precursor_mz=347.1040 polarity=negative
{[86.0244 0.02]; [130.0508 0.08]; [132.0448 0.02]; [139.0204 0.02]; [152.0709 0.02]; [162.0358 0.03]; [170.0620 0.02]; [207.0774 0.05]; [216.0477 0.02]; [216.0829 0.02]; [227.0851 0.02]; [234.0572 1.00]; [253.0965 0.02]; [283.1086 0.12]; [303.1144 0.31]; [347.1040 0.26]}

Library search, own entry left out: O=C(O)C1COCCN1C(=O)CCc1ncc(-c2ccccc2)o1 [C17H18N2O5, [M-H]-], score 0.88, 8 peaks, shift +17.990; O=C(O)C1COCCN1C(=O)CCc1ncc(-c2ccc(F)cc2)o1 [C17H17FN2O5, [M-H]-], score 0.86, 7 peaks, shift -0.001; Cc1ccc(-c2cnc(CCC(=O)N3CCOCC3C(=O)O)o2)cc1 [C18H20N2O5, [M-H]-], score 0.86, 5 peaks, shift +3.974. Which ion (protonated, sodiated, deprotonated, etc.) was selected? [M-H]-. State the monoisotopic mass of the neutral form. 348.1121. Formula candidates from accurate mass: C17H17FN2O5 (-2.5 ppm), C14H27Cl2FO2S (+5.7 ppm), C13H27ClFO3PS (+6.2 ppm), C14H24ClF3O2S (-7.1 ppm), C8H22ClFN8S2 (+9.0 ppm); 99 CHNOPSFCl formulas within 10 ppm. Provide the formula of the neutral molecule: C17H17FN2O5. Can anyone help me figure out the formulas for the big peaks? 303.1144 C16H16FN2O3-; 283.1086 C16H15N2O3-; 207.0774 C10H11N2O3-; 162.0358 C9H5FNO-; 130.0508 C5H8NO3-. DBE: 10. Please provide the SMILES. O=C(O)C1COCCN1C(=O)CCc1ncc(-c2ccccc2F)o1. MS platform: Bruker timsTOF Pro 2. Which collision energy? 20 eV. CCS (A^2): 180.0.
